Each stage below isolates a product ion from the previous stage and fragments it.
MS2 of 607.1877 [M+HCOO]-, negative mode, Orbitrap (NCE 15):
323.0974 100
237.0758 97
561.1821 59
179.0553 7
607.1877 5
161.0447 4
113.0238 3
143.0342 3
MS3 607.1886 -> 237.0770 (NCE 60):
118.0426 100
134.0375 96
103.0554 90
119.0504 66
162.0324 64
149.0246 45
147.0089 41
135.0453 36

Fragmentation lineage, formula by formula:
C25H35O17- -(C13H22O12)-> C12H13O5-
1. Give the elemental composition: C24H34O15
2. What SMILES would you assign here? C(O)C1OC(OC2(CO)OC(CO)C(O)C2OC(=O)C=Cc2cc(OC)c(OC)c(OC)c2)C(O)C(O)C1O
3. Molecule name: Glomeratose A
